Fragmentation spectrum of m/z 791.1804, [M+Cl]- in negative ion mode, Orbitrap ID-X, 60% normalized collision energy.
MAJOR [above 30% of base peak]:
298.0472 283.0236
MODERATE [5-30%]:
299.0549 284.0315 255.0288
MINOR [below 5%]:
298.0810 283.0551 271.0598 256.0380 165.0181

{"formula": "C33H40O20", "name": "Complanatoside b", "smiles": "COc1cc(O)c2c(=O)c(OC3OC(CO)C(O)C(O)C3OC3OCC(O)(CO)C3O)c(-c3ccc(OC4OC(CO)C(O)C(O)C4O)cc3)oc2c1"}
